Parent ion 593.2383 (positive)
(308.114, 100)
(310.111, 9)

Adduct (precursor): [2M+Na]+. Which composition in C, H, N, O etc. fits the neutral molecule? C13H20ClN3O2. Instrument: Bruker timsTOF Pro 2. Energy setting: 40 eV. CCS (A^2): 241.2.
